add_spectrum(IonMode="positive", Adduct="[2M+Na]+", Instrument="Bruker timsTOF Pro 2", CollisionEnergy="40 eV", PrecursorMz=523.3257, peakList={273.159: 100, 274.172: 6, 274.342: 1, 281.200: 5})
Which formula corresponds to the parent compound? C14H22N2O2.
